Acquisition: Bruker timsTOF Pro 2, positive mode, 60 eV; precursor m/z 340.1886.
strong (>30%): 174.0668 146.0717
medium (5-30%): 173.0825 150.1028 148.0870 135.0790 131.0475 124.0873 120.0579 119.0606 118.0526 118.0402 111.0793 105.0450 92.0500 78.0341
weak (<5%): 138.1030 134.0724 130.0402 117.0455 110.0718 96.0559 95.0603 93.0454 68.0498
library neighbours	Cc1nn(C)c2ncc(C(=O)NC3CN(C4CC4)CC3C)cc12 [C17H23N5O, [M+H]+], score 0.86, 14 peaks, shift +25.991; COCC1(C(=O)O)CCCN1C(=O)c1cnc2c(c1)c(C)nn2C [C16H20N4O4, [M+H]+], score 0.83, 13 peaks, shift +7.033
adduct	[M+H]+
neutral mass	339.1808
formula	C17H21N7O
fragments	174.0668 C9H8N3O+, 146.0717 C8H8N3+, 119.0606 C7H7N2+
smiles	CCc1nnc2n1CC(NC(=O)c1cnc3c(c1)c(C)nn3C)CC2
